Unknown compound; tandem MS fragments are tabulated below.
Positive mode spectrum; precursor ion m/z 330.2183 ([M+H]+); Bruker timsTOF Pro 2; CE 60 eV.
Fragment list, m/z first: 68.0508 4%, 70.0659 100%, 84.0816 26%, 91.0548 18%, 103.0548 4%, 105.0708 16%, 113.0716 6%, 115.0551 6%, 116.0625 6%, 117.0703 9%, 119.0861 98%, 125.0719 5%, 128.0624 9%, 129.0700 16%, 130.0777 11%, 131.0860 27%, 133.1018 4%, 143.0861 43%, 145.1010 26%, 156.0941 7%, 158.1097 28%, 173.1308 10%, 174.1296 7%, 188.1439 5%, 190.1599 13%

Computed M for [M+H]+: 330.2183 - 1.0073 = 329.2110
We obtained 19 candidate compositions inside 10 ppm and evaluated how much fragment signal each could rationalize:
C12H27N9S 0.0 ppm, 76%
C19H27N3O2 +2.1 ppm, 97%
C12H24FN9O +6.8 ppm, 85%
C14H25F2N7 -8.9 ppm, 86%
C17H26F3N3 +9.5 ppm, 82%
For C19H27N3O2, m/z 113.0716 corresponds to C5H9N2O+; C14H25F2N7 offers no such fragment.
C19H27N3O2 explains the most fragment signal, so it is taken as the formula (+2.1 ppm, 8 rings plus double bonds).
Key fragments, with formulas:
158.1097 C12H14+, loss of C7H14N3O2
145.1010 C11H13+, loss of C8H15N3O2
143.0861 C11H11+, loss of C8H17N3O2
131.0860 C10H11+, loss of C9H17N3O2
119.0861 C9H11+, loss of C10H17N3O2
105.0708 C8H9+, loss of C11H19N3O2
91.0548 C7H7+, loss of C12H21N3O2; benzyl/tropylium
84.0816 C5H10N+, loss of C14H18N2O2; tetrahydropyridinium (piperidine type)
70.0659 C4H8N+, loss of C15H20N2O2; pyrrolinium (proline/pyrrolidine immonium)
Q: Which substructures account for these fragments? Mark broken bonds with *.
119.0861 *C(*)c1cc(C)cc(C)c1
105.0708 *c1cc(C)cc(C)c1
84.0816 *C1CCN(*)CC1
70.0659 *C1CCCN1*
So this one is (2S)-2-[4-(3,5-dimethylphenyl)piperidine-1-carbonyl]pyrrolidine-1-carboxamide, C19H27N3O2, with SMILES Cc1cc(C)cc(C2CCN(C(=O)C3CCCN3C(N)=O)CC2)c1.
